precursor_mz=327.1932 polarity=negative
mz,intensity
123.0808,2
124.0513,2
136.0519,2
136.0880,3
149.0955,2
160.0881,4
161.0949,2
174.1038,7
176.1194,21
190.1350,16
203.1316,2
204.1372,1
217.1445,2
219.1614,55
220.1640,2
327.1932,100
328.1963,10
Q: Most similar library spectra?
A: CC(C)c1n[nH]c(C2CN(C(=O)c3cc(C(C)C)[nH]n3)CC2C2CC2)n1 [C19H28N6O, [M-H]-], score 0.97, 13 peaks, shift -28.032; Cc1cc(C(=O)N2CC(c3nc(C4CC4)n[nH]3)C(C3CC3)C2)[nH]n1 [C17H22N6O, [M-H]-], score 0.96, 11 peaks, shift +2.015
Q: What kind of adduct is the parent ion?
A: [M-H]-
Q: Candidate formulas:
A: C17H32N2S2 (-0.7 ppm), C17H24N6O (-2.1 ppm), C16H31ClF2O2 (+7.3 ppm), C11H26F2N6O3 (-9.0 ppm), C14H27F3N2O3 (+9.4 ppm); 25 CHNOPSFCl formulas within 10 ppm
Q: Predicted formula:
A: C17H24N6O
Q: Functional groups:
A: amide, pyrrolidine, pyrazole
Q: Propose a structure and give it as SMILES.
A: C1CC1C1CN(C(=O)c2cc(C)n[nH]2)CC1c1nc(C(C)C)n[nH]1
Q: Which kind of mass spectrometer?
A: Bruker timsTOF Pro 2
Q: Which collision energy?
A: 20/40/60 eV combined
Q: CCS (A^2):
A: 194.9
